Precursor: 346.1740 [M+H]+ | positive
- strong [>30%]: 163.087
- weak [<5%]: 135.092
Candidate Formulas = C16H22F3N3O2 (+0.9 ppm), C10H24FN5O7 (+2.2 ppm), C14H27N5OS2 (+3.0 ppm), C13H23N5O6 (+5.5 ppm); 46 CHNOPSFCl formulas within 10 ppm
Formula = C16H22F3N3O2
Fragments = 135.092 C8H11N2+
Groups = methoxy, urea, pyridine, piperidine, trifluoromethyl
Smiles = COC1(C(F)(F)F)CCN(C(=O)Nc2c(C)cc(C)nc2C)CC1
Name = 4-methoxy-4-(trifluoromethyl)-N-(2,4,6-trimethylpyridin-3-yl)piperidine-1-carboxamide
Instrument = Bruker timsTOF Pro 2
Collision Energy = 40 eV
Ccs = 180.9
